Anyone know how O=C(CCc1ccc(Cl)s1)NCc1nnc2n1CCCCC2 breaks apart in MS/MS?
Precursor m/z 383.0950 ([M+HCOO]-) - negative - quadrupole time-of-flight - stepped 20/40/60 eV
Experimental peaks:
109.0119,999 = C6H5S- | 301.1138,231 = C15H17N4OS- | 301.1077,128
Ion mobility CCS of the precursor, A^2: 187.9
